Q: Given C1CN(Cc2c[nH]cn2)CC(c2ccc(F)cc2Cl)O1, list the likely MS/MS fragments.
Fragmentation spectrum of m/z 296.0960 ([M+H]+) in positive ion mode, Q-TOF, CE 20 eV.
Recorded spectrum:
81.0452 -> 12 <C4H5N2+>
216.0593 -> 100 <C10H12ClFNO+>
296.0963 -> 70 <C14H16ClFN3O+>
